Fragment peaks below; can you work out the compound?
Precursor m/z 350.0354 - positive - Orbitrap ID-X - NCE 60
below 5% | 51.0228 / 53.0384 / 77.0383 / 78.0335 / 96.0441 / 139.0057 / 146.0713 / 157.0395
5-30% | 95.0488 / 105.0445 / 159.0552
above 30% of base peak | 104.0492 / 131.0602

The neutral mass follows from [M+H]+ as 350.0354 - 1.0073 = 349.0281 Da.
Of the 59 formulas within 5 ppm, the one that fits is C15H12ClN3O3S (-1.9 ppm, RDBE 11).
Identify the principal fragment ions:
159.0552 C9H7N2O+, loss of C6H6ClNO2S
131.0602 C8H7N2+, loss of C7H6ClNO3S
The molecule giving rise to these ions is c1ccc(Cl)c(S(=O)(=O)NCc2nccnc2-c2ccco2)c1 (C15H12ClN3O3S).
